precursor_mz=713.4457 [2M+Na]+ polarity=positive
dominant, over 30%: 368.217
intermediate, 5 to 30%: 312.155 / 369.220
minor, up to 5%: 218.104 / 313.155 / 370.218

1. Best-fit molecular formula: C17H27N7O
2. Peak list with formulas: 368.217 C17H27N7NaO+, 312.155 C13H19N7NaO+
3. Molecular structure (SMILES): COC1CC(c2nc(C3CC3)n[nH]2)N(Cc2cn(C(C)(C)C)nn2)C1
4. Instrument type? Bruker timsTOF Pro 2
5. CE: 60 eV
6. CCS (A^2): 262.3
